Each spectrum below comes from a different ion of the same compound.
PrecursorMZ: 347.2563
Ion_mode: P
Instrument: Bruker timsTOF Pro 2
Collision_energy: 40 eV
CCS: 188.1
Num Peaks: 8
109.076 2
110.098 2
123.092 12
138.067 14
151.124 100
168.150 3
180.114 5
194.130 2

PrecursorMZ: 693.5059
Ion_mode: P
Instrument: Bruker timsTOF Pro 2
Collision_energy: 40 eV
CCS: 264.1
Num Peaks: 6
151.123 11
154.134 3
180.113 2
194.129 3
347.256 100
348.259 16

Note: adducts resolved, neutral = 346.2490 from 347.2563 as [M+H]+; 346.2493 from 693.5059 as [2M+H]+.
FORMULA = C18H30N6O
FRAGMENTS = from the [M+H]+ precursor, 180.114 C9H14N3O+, 168.150 C9H18N3+, 151.124 C9H15N2+, 138.067 C6H8N3O+, 123.092 C7H11N2+
SMILES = Cc1nn(C)c(C)c1CC(C)NC(=O)Nc1c(C)nn(C(C)C)c1C
